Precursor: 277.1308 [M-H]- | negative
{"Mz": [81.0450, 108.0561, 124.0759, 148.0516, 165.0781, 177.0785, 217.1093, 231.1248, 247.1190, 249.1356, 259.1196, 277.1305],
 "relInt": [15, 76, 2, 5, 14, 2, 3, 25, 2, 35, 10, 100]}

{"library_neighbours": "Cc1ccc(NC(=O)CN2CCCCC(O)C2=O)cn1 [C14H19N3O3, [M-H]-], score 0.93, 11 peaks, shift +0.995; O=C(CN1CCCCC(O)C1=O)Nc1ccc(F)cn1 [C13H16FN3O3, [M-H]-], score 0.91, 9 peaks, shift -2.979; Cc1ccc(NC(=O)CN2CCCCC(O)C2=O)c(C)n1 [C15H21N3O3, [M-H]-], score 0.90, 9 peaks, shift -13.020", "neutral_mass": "278.1379", "candidate_formulas": "C13H18N4O3 (+0.7 ppm), C8H18F4N4O2 (+5.3 ppm), C12H23ClN2O3 (-5.9 ppm); 13 CHNOPSFCl formulas within 10 ppm", "formula": "C13H18N4O3", "precursor_ion": "C13H17N4O3-", "fragments": "249.1356 C12H17N4O2-, 231.1248 C12H15N4O-, 108.0561 C5H6N3-", "smiles": "Cc1ncc(NC(=O)CN2CCCCC(O)C2=O)cn1", "instrument": "Bruker timsTOF Pro 2", "collision_energy": "stepped 20/40/60 eV", "ccs": "187.8"}
